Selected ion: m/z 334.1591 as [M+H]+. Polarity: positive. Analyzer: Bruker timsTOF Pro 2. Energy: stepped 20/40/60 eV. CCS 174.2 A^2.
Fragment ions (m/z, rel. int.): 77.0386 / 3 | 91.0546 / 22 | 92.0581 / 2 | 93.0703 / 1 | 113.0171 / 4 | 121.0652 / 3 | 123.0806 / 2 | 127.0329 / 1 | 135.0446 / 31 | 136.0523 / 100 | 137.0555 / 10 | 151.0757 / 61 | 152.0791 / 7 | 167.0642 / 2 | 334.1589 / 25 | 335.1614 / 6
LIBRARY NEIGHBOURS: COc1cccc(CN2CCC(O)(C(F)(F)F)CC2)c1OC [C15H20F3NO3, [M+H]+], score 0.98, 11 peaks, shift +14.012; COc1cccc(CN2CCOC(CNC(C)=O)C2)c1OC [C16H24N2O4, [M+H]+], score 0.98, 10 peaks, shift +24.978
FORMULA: C17H23N3O2S
SMILES: COc1cccc(CNC2CCN(c3nccs3)CC2)c1OC
